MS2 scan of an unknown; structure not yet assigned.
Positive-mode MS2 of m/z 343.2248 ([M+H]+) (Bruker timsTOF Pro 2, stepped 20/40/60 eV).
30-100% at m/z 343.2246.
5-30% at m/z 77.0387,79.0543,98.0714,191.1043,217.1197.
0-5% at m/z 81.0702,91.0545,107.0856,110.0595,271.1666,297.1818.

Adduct [M+H]+ -> M = 343.2248 - 1.0073 = 342.2175 Da
formula_candidates=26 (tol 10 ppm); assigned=C18H26N6O; error=+2.1 ppm; rdbe=9
Candidate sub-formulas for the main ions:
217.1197 C10H13N6+, loss of C8H14O
191.1043 C8H11N6+, loss of C10H16O
98.0714 C4H8N3+, loss of C14H19N3O
79.0543 C6H7+, loss of C12H20N6O
77.0387 C6H5+, loss of C12H22N6O
Product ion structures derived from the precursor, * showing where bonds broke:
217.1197 *CC(*)Nc1cc(-n2nc(C)cc2N)ncn1
191.1043 *Nc1cc(-n2nc(C)cc2N)ncn1
98.0714 *n1nc(C)cc1N
The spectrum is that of 6-(5-amino-3-methyl-1H-pyrazol-1-yl)-N-{3-ethoxyspiro[3.4]octan-1-yl}pyrimidin-4-amine, C18H26N6O, SMILES CCOC1CC(Nc2cc(-n3nc(C)cc3N)ncn2)C12CCCC2.
